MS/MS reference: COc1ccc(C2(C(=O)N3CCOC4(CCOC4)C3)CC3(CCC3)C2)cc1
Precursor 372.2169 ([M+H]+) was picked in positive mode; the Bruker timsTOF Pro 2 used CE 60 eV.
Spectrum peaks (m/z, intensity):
ABUNDANT [30-100%] | 91.0549	121.0653	133.0652	144.0575	158.0730	159.0807
LESS ABUNDANT [5-30%] | 77.0393	115.0548	116.0623	127.0547	128.0620	129.0703	146.0727	147.0806	172.0882	173.0963
CCS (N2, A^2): 189.2
